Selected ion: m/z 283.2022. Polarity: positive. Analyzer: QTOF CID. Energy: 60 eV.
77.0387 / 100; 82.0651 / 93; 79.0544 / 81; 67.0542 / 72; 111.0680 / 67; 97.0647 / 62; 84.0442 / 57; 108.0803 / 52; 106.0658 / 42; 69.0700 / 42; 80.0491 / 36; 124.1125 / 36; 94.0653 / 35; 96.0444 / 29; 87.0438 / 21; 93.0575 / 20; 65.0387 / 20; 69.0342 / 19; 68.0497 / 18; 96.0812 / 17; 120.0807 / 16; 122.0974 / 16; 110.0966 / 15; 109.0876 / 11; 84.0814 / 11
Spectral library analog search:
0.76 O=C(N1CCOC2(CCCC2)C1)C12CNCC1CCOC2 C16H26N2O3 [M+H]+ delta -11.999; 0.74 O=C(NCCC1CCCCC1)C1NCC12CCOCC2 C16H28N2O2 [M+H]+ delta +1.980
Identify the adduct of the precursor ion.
[M+H]+
MONOISOTOPIC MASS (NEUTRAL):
282.1943
Formula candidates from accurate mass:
C12H27FN2O4 (-2.0 ppm), C15H26N2O3 (+2.1 ppm), C13H28F2N2S (+2.8 ppm), C10H27ClN6O (+5.1 ppm), C13H23FN6 (-6.7 ppm); 10 CHNOPSFCl formulas within 10 ppm
Suggest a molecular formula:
C15H26N2O3
State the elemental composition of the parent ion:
C15H27N2O3+
Best-matching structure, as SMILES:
CC1CN(C(=O)NC(C)C2CC2)CC2(CCOCC2)O1
